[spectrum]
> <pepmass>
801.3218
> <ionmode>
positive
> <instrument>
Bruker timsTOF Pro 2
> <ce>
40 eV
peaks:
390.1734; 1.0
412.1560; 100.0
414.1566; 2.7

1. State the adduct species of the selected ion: [2M+Na]+
2. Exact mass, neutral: 389.1661
3. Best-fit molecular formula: C21H27NO4S
4. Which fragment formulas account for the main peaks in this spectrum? 412.1560 C21H27NNaO4S+
